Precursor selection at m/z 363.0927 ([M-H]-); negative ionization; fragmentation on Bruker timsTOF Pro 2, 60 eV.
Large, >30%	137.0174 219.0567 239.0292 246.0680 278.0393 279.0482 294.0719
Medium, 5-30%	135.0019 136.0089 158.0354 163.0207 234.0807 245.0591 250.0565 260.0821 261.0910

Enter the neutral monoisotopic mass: 364.0994
Give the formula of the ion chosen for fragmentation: C19H15N4O2S-
Assigned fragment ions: 294.0719 C16H12N3OS-
Deduce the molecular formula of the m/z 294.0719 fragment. C16H12N3OS-
Single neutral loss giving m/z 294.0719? C3H3NO
Elemental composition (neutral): C19H16N4O2S
How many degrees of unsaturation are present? 14
Key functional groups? amide, benzene ring, indole, thiazole
2D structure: CC(=O)Nc1nc2ccc(NC(=O)c3cn(C)c4ccccc34)cc2s1
Q: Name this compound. N-(2-acetamido-1,3-benzothiazol-6-yl)-1-methyl-1H-indole-3-carboxamide
